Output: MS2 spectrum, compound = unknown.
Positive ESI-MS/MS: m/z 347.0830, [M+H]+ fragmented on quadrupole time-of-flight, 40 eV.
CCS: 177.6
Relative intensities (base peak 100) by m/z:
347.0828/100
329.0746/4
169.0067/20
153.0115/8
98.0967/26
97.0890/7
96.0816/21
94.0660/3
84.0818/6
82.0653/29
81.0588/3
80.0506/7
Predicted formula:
C14H19ClN2O4S
Molecular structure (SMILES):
Cc1c(Cl)cc(C(=O)O)cc1S(=O)(=O)NCC1CCN(C)C1
